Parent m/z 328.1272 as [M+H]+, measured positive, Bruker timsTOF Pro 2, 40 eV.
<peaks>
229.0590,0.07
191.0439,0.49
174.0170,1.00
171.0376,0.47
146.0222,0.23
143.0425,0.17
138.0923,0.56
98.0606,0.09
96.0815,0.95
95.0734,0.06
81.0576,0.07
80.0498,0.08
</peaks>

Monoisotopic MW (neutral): 327.1195
Which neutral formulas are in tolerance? C7H18ClF4N7O (+0.5 ppm), C8H16F3N9S (-0.7 ppm), C15H16F3N3O2 (+1.4 ppm), C12H20ClF6N (+3.3 ppm), C9H18F5N3O4 (-5.6 ppm); 51 CHNOPSFCl formulas within 10 ppm
Chemical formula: C15H16F3N3O2
Identify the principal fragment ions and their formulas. 191.0439 C7H6F3N2O+, 174.0170 C7H3F3NO+, 96.0815 C6H10N+
Sum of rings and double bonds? 8
Give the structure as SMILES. n1cc(C(=O)NC(C)(C)c2c(C)noc2C)ccc1C(F)(F)F
What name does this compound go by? N-[2-(3,5-dimethyl-1,2-oxazol-4-yl)propan-2-yl]-6-(trifluoromethyl)pyridine-3-carboxamide
